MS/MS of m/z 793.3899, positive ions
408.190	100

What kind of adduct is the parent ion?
[2M+Na]+
Exact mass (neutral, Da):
385.2002
Formula:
C21H27N3O4
Instrument:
Bruker timsTOF Pro 2
Collision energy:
20 eV
CCS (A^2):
264.7
